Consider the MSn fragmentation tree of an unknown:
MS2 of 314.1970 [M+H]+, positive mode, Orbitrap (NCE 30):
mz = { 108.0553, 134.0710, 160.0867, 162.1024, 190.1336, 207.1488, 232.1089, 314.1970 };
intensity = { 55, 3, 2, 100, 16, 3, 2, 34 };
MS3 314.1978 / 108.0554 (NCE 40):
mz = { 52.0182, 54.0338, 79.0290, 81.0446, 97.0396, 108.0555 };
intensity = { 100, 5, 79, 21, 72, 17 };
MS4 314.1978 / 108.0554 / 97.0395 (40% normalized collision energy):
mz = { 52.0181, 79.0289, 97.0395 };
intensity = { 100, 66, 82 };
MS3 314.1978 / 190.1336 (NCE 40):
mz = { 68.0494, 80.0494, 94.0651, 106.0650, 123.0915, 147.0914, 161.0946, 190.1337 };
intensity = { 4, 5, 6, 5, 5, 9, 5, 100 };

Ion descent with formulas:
C17H24N5O+, minus C12H18N2O gives C5H6N3+
C17H24N5O+, minus C6H8N2O gives C11H16N3+
{"formula": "C17H23N5O", "smiles": "CC(C)(C)c1ccc(OCC2CCN(c3cnccn3)C2)nn1"}
